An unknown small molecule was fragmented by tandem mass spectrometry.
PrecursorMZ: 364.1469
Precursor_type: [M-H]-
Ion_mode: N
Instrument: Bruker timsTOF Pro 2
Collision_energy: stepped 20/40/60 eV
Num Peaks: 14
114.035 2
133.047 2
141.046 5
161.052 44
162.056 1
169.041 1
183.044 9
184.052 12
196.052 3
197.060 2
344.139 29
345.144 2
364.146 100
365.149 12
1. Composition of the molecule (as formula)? C21H20FN3O2
2. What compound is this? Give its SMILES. O=C(NCC1CCOC1c1ccccc1)c1c[nH]nc1-c1ccccc1F
3. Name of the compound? 3-(2-fluorophenyl)-N-{[(2R,3S)-2-phenyloxolan-3-yl]methyl}-1H-pyrazole-4-carboxamide
